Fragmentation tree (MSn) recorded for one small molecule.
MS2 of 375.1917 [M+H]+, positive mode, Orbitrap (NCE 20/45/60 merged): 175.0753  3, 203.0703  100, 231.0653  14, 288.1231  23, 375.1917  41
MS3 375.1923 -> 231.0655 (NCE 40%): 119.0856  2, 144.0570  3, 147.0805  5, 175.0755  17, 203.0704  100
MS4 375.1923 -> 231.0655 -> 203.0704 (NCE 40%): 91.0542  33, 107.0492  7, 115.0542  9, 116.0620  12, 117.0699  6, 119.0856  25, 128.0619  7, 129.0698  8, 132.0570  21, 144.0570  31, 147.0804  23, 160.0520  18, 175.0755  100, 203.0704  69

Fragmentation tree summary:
C20H27N2O5+ -(C7H16N2O)-> C13H11O4+ -(CO)-> C12H11O3+
1. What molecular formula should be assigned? C20H26N2O5
2. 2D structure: Cc1c(CC(=O)NCCCN2CCOCC2)c(=O)oc2c(C)c(O)ccc12
